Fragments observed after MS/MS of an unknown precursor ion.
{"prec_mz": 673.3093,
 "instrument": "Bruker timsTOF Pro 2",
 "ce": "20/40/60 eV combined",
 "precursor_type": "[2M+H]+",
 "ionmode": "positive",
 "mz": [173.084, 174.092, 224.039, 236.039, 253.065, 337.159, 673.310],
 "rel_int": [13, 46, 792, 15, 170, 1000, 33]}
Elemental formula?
C17H24N2O3S
Best-matching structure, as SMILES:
c1(S(N)(=O)=O)cc(C(=O)N2CC(C)(C)C2(C)C)cc2c1CCC2
